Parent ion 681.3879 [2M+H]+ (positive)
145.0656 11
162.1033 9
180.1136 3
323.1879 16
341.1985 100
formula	C19H24N4O2
fragments	341.1985 C19H25N4O2+; 323.1879 C19H23N4O+; 180.1136 C9H14N3O+; 162.1033 C9H12N3+; 145.0656 C10H9O+
smiles	n1(C)cnnc1C1CC(O)C(CNC(=O)c2cccc(C3CC3)c2)C1
name	3-cyclopropyl-N-{[(1R,2R,4S)-2-hydroxy-4-(4-methyl-4H-1,2,4-triazol-3-yl)cyclopentyl]methyl}benzamide
instrument	Bruker timsTOF Pro 2
collision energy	stepped 20/40/60 eV
ccs	253.7
